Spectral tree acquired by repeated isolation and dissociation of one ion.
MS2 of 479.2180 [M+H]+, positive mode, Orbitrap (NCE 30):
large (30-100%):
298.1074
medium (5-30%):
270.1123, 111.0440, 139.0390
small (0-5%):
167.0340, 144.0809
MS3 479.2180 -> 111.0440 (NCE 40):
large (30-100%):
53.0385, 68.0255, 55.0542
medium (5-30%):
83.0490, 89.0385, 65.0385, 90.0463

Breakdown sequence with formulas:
C27H31N2O6+ -(C21H24N2O4)-> C6H7O2+
{"formula": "C27H30N2O6", "smiles": "COc1ccc(CCNC(=O)COc2coc(CN3c4ccccc4CC3C)cc2=O)cc1OC"}
